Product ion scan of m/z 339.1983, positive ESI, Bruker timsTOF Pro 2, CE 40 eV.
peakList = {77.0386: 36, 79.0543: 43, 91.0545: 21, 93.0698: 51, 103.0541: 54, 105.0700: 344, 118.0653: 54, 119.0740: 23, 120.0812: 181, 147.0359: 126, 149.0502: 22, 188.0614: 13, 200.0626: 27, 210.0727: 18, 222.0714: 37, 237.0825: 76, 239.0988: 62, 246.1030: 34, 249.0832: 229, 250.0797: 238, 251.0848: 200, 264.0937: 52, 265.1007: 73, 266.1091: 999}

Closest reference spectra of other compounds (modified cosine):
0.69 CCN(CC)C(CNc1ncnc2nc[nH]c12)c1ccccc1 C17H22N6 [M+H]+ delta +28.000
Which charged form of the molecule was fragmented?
[M+H]+
Neutral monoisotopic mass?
338.1907
Neutral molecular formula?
C20H23FN4
What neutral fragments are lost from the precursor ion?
C4H11N (diethylamine) to 266.1091
Q: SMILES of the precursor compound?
CCN(CC)Cc1cccc(CNc2ncnc3ccc(F)cc23)c1
